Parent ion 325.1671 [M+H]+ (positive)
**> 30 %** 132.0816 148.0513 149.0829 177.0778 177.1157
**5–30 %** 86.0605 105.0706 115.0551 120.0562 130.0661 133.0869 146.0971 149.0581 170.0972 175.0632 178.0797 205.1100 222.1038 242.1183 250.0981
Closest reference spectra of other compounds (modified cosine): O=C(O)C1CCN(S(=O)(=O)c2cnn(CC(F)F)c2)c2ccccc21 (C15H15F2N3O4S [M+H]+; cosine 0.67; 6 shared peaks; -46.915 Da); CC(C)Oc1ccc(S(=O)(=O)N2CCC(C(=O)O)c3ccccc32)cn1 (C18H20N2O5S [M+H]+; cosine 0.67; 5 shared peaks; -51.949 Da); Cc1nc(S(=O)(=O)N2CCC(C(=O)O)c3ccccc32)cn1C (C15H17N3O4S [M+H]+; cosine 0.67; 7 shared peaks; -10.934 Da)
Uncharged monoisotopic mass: 324.1586
Best-fit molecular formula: C18H20N4O2
MS2 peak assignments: 177.0778 C8H9N4O+, 148.0513 C7H6N3O+, 132.0816 C9H10N+
Predicted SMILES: O=c1cc(CN2CCCOC(c3ccccc3)C2)[nH]c2ccnn12
Instrument: Bruker timsTOF Pro 2
Collision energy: 40 eV
Collision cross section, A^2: 177.7
